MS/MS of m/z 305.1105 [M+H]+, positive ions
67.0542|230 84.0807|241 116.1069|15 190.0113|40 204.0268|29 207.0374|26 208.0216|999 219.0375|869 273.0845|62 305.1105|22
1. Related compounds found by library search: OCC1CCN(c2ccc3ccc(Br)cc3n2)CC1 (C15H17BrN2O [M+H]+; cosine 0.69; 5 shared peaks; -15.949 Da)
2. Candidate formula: C13H15F3N2O3
3. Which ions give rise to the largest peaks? 219.0375 C8H6F3N2O2+, 84.0807 C5H10N+, 67.0542 C5H7+
4. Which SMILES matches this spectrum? COC1CCN(C(=O)c2cc(C(F)(F)F)c[nH]c2=O)CC1
5. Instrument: Orbitrap ID-X
6. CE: NCE 30
